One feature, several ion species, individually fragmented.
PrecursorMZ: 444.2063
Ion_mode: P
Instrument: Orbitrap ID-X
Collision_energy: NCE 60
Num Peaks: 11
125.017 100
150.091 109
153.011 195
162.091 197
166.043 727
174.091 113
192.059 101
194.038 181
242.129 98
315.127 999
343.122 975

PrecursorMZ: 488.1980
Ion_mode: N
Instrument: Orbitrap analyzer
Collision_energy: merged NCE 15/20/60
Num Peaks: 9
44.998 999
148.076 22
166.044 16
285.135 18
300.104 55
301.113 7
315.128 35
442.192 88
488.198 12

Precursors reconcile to 443.1990 from 444.2063 as [M+H]+; 443.1998 from 488.1980 as [M+HCOO]-.
Q: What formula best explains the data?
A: C22H29N5O3S
Q: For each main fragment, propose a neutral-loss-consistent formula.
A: from the [M+H]+ precursor, 343.122 C17H19N4O2S+, 315.127 C16H19N4OS+, 166.043 C7H8N3S+, 162.091 C10H12NO+, 153.011 C6H5N2OS+
Q: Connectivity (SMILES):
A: COc1cccc(N2CCN(c3cc(SCC(=O)NCC4CCCO4)ncn3)CC2)c1
Q: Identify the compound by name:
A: 2-({6-[4-(3-METHOXYPHENYL)PIPERAZIN-1-YL]PYRIMIDIN-4-YL}SULFANYL)-N-[(OXOLAN-2-YL)METHYL]ACETAMIDE
